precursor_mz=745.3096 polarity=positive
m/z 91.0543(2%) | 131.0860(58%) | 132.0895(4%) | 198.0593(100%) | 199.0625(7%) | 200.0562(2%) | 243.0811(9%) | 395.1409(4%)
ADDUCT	[2M+H]+
FORMULA	C20H24N2O3S
SMILES	Cc1ccc(S(C)(=O)=O)cc1NCC(=O)NC1CCCc2ccccc21
INSTRUMENT	Bruker timsTOF Pro 2
COLLISION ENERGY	60 eV
CCS	262.8
